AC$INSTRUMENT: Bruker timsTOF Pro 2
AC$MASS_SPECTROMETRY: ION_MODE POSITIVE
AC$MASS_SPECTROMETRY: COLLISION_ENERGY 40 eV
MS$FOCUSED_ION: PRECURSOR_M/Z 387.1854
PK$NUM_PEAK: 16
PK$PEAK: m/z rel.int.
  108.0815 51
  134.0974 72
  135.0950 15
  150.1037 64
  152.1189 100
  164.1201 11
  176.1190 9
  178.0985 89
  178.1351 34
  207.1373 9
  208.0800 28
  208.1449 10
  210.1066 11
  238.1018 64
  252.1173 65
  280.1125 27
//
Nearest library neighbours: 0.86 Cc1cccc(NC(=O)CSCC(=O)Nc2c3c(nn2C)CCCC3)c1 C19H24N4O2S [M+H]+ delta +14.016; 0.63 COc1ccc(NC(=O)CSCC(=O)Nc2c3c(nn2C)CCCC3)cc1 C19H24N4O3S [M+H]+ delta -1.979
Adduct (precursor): [M+H]+
Uncharged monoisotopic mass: 386.1776
Possible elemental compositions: C20H26N4O2S (+1.2 ppm), C14H28F2N4O4S (-4.7 ppm), C17H22N8O3 (-8.7 ppm); 91 CHNOPSFCl formulas within 10 ppm
Provide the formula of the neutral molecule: C20H26N4O2S
Key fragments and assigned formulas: 252.1173 C12H18N3OS+; 178.0985 C9H12N3O+; 152.1189 C8H14N3+
Functional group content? amide; thioether; benzene ring; pyrazole
In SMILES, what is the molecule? Cc1ccc(NC(=O)CSC(C)C(=O)Nc2c3c(nn2C)CCCC3)cc1
